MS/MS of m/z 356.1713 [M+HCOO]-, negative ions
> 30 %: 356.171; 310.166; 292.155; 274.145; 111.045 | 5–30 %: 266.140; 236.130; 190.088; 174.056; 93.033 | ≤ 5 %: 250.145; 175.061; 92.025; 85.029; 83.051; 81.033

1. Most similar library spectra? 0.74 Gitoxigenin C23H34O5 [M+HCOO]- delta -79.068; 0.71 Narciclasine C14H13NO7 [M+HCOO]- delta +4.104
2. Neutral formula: C16H25NO5
3. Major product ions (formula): 310.166 C16H24NO5-, 292.155 C16H22NO4-, 274.145 C16H20NO3-, 266.140 C14H20NO4-, 236.130 C13H18NO3-, 190.088 C11H12NO2-, 111.045 C6H7O2-, 93.033 C6H5O-
4. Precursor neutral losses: CH2O2 (formic acid from the adduct) to 310.166
5. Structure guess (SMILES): CC1(C)C(NC(=O)C2=CC(O)C(O)C(O)C2)C2CCCOC21
6. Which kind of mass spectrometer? Bruker timsTOF Pro 2
7. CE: 20/40/60 eV combined
8. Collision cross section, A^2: 183.5
